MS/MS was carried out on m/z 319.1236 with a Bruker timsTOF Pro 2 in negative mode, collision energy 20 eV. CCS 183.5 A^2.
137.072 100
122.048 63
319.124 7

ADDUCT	[M-H]-
CANDIDATE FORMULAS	C15H20N4O2S (+0.6 ppm), C10H23F2N2O5P (-1.2 ppm), C17H18F2N2O2 (-8.6 ppm); 48 CHNOPSFCl formulas within 10 ppm
FORMULA	C15H20N4O2S
FRAGMENTS	137.072 C7H9N2O-, 122.048 C6H6N2O-
SMILES	c1cc(NC(=O)NC(C)(C)c2nc(C)cs2)c(C)nc1OC
